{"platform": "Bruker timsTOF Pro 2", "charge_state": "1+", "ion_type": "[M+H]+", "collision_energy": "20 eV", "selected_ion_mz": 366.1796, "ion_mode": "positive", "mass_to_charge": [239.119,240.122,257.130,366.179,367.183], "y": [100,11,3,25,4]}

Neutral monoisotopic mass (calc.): 365.1715
Proposed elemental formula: C19H22F3N3O
Q: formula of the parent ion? C19H23F3N3O+
Which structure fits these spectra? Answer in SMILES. c1cccc(-c2nc(C(=O)N(CC)CC(F)(F)F)c3n2CCCCC3)c1
Identity: N-ethyl-3-phenyl-N-(2,2,2-trifluoroethyl)-5H,6H,7H,8H,9H-imidazo[1,5-a]azepine-1-carboxamide
